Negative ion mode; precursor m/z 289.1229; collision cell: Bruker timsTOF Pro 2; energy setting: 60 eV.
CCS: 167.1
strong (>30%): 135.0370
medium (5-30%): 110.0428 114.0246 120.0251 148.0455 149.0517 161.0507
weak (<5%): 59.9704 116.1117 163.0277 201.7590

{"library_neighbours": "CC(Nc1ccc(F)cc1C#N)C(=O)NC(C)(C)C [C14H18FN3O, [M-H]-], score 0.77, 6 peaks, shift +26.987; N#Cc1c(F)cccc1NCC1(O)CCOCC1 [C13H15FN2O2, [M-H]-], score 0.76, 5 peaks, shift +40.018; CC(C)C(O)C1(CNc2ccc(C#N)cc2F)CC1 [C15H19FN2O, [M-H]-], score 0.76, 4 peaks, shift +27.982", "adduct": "[M-H]-", "formula": "C13H15FN6O", "fragments": "149.0517 C8H6FN2-, 148.0455 C8H5FN2-, 135.0370 C7H4FN2-, 120.0251 C7H3FN-, 110.0428 C6H5FN-", "groups": "amide, aniline nitrogen, benzene ring, aryl fluoride", "smiles": "CN1CCCN(C(=O)Cn2cnnn2)c2ccc(F)cc21"}
